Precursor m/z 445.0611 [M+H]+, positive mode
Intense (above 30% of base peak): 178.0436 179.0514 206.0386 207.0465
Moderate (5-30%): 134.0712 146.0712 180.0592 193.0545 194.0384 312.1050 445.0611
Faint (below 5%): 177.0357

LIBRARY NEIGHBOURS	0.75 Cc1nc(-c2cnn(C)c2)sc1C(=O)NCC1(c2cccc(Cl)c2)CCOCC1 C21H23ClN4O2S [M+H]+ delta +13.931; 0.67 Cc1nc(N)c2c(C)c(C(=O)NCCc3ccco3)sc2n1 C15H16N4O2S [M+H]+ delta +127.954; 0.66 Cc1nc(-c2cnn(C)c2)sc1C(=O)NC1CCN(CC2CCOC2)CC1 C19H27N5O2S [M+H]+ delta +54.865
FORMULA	C17H15F3N4O3S2
FRAGMENTS	312.1050 C16H16N4OS+, 206.0386 C9H8N3OS+, 194.0384 C8H8N3OS+, 180.0592 C8H10N3S+
SMILES	Cc1nnc2sc(C(=O)NCc3ccc(S(=O)(=O)C(F)(F)F)cc3)c(N)c2c1C
INSTRUMENT	Orbitrap ID-X
COLLISION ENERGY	stepped or merged NCE 20/45/60
